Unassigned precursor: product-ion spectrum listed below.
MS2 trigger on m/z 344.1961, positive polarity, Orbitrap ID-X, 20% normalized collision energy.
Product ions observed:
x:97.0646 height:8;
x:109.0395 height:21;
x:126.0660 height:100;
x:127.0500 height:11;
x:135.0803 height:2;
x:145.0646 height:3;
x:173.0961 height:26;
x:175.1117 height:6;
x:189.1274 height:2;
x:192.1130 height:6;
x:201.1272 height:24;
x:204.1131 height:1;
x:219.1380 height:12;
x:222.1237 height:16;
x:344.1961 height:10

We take [M+H]+, so the intact neutral weighs 344.1961 - 1.0073 = 343.1888 Da.
Within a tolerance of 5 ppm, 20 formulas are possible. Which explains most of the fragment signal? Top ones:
C13H26N7O2P +0.8 ppm, 100%
C19H25N3O3 -2.2 ppm, 100%
C12H22FN9O2 +2.3 ppm, 94%
C12H25N9OS -4.2 ppm, 85%
C17H24F3N3O +4.9 ppm, 84%
Coverage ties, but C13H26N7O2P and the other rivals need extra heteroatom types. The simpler C19H25N3O3 is right (-2.2 ppm; RDBE 9).
Assign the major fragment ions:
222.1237 C11H16N3O2+, loss of C8H10O
219.1380 C14H19O2+, loss of C5H7N3O
201.1272 C14H17O+, loss of C5H9N3O2
173.0961 C12H13O+, loss of C7H13N3O2
126.0660 C5H8N3O+, loss of C14H18O2
109.0395 C5H5N2O+, loss of C14H21NO2
97.0646 C6H9O+, loss of C13H17N3O2
Substructures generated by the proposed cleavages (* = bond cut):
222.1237 *C1(CNC(=O)c2ccn(C)n2)CCOCC1
219.1380 *CC1(c2ccc(OCC)cc2)CCOCC1
173.0961 *CC1(c2ccc(*)cc2)CCOCC1
126.0660 *NC(=O)c1ccn(C)n1
Identity: N-{[4-(4-ethoxyphenyl)oxan-4-yl]methyl}-1-methyl-1H-pyrazole-3-carboxamide, C19H25N3O3, structure CCOc1ccc(C2(CNC(=O)c3ccn(C)n3)CCOCC2)cc1.
